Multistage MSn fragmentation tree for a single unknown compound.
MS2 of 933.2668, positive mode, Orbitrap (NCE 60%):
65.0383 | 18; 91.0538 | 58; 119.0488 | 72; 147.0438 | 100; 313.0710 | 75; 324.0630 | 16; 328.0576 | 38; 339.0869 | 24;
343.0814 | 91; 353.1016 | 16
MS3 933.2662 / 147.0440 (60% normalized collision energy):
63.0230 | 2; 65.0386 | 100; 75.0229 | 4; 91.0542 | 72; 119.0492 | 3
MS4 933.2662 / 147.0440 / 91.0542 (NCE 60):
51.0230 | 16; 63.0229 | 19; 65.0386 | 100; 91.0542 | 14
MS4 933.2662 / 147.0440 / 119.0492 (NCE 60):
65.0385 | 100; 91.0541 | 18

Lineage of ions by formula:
C43H49O23+, minus C34H42O21 gives C9H7O2+, minus C2O2 gives C7H7+
C43H49O23+, minus C34H42O21 gives C9H7O2+, minus CO gives C8H7O+
Question: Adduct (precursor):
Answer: [M+H]+
Question: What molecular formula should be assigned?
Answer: C43H48O23
Question: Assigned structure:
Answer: COc1cc(-c2cc(=O)c3c(O)c(C4OC(CO)C(O)C(OC5OC(CO)C(O)C(O)C5OC5OC(CO)C(O)C(O)C5O)C4OC(=O)C=Cc4ccc(O)cc4)c(O)cc3o2)ccc1O
